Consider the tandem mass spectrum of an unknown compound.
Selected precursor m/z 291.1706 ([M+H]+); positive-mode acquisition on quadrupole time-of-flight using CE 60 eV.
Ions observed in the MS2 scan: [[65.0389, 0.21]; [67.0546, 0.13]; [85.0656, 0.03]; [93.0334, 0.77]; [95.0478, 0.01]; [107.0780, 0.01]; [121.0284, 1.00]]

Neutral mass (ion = [M+H]+): 291.1706 - 1.0073 = 290.1633 Da.
Mass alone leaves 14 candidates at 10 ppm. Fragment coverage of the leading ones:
C16H22N2O3 +1.0 ppm, 99%
C9H22N8OS -1.4 ppm, 100%
C11H23ClN6O +3.9 ppm, 64%
Rather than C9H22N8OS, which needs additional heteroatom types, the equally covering C16H22N2O3 is selected (+1.0 ppm, RDBE 7).
Fragment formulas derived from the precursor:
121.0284 C7H5O2+, loss of C9H18N2O
93.0334 C6H5O+, loss of C10H18N2O2
85.0656 C5H9O+, loss of C11H14N2O2
67.0546 C5H7+, loss of C11H16N2O3
65.0389 C5H5+, loss of C11H18N2O3
Substructure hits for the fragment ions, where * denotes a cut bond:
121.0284 *Oc1ccc(C(*)=O)cc1
93.0334 *Oc1ccc(*)cc1
85.0656 *CC1CCCO1
These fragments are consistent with (3S)-1-{4-[(oxolan-2-yl)methoxy]benzoyl}pyrrolidin-3-amine, C16H22N2O3 (NC1CCN(C(=O)c2ccc(OCC3CCCO3)cc2)C1).
